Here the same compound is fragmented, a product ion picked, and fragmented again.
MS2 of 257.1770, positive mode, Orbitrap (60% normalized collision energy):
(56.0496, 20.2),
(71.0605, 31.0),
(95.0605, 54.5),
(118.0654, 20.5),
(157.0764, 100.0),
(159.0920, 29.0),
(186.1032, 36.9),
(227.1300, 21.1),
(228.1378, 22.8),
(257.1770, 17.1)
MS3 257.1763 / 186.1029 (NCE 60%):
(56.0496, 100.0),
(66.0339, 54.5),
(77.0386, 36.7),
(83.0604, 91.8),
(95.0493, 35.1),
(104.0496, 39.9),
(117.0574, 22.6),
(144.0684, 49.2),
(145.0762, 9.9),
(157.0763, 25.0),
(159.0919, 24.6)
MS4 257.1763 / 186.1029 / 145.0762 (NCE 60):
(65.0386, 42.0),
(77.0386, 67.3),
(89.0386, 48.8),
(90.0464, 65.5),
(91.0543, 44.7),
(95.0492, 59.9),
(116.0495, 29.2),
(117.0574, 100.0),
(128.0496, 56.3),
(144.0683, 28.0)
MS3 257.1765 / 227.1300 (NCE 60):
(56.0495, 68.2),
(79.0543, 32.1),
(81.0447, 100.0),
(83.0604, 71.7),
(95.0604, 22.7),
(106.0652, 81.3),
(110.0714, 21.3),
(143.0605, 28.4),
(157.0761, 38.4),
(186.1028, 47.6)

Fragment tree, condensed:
C15H21N4+, minus C2H6 gives C13H15N4+
Q: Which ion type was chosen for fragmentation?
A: [M+H]+
Q: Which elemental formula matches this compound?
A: C15H20N4
Q: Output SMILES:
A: CCN(c1ccccc1)c1cc(=NC)n(C)c(C)n1
